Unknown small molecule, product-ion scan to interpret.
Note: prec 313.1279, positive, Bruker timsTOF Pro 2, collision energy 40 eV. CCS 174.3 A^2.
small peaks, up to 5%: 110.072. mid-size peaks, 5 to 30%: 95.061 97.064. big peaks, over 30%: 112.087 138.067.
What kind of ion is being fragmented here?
[M+H]+
If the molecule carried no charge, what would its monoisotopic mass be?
312.1198
Deduce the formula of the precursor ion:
C14H16F3N4O+
Main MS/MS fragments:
138.067 C6H8N3O+, 112.087 C5H10N3+
Anyone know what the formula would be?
C14H15F3N4O
Number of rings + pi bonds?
8
Which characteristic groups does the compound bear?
urea; benzene ring; pyrazole; aryl fluoride
Give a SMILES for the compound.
Cc1cc(NC(=O)NCC(F)(F)c2ccc(F)cc2)n(C)n1
